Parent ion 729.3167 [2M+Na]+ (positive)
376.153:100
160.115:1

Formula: C21H23NO4
Fragments: 376.153 C21H23NNaO4+
Rdbe: 11
Smiles: O=C(CCc1cccc2c1OCO2)N1CCC(CO)(c2ccccc2)C1
Instrument: Bruker timsTOF Pro 2
Collision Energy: 60 eV
Ccs: 246.0
